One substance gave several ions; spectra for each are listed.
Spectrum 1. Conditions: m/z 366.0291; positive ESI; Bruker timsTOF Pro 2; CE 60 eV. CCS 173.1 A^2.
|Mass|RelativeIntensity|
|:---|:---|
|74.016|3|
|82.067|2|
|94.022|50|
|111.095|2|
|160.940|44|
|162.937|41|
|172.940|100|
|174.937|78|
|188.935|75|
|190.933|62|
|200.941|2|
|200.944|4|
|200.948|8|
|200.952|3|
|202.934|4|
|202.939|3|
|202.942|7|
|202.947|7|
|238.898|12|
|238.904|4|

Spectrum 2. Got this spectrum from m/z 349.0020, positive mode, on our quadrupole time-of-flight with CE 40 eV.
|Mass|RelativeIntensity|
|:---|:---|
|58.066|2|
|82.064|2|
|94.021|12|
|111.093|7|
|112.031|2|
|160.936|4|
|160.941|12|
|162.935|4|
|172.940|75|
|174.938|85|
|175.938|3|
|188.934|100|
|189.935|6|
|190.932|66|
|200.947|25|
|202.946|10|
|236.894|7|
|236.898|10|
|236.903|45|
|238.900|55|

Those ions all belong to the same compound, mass 347.9953 from 366.0291 as [M+NH4]+; 347.9947 from 349.0020 as [M+H]+.
Q: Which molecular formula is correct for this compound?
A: C12H14BrFN2O2S
Q: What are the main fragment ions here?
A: from the [M+NH4]+ precursor, 172.940 C6H3BrF+; 94.022 C6H3F+
Q: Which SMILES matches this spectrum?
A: CCN(CC(C)C#N)S(=O)(=O)c1ccc(Br)cc1F
